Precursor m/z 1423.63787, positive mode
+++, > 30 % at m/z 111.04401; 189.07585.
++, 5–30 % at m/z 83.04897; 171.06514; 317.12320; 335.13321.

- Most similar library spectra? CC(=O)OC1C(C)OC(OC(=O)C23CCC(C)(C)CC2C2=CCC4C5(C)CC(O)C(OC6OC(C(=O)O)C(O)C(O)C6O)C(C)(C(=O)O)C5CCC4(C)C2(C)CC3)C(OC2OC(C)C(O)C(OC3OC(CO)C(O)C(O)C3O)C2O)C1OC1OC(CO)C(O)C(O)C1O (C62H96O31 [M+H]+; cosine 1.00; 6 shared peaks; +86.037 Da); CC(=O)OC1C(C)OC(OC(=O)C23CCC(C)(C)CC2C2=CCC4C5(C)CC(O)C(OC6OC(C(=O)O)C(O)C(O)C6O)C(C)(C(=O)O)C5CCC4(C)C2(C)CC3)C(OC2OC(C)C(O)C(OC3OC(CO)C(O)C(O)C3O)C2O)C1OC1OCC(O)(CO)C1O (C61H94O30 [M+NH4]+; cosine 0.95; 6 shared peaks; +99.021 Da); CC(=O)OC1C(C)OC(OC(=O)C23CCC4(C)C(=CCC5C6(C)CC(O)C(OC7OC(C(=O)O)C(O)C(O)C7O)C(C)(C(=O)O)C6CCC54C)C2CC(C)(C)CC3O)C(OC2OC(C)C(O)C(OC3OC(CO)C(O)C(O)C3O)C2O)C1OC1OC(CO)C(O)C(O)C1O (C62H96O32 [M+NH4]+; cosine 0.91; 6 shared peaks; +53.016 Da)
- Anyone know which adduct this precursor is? [M+H]+
- Elemental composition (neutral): C66H102O33
- Give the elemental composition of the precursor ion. C66H103O33+
- Give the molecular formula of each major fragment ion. 189.07585 C8H13O5+, 171.06514 C8H11O4+, 83.04897 C5H7O+
- Class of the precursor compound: Prenol lipids / Terpene glycosides
- NP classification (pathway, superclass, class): Terpenoids > Triterpenoids > Oleanane triterpenoids
- Translate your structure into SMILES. C1=C2C3CC(C)(C)CCC3(C(=O)OC3OC(C)C(OC(C)=O)C(OC4OC(CO)C(O)C4O)C3OC3OC(C)C(OC4OCC(O)C(O)C4O)C(O)C3O)C(O)CC2(C)C2(C)CCC3C(C)(C=O)C(OC4OC(C(=O)O)C(O)C(O)C4OC4OC(CO)C(O)C(O)C4O)CCC3(C)C2C1
- Instrument: Orbitrap ID-X
- Which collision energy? NCE 20%
